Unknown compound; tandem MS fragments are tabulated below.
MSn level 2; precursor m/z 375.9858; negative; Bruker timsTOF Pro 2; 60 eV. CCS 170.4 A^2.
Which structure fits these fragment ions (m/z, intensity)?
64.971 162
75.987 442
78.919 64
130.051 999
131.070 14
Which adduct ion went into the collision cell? [M-H]-. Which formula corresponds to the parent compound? C13H16BrNO5S. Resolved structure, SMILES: O=C(O)C1CN(S(=O)(=O)CCc2ccccc2Br)CCO1. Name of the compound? 4-[2-(2-bromophenyl)ethanesulfonyl]morpholine-2-carboxylic acid.
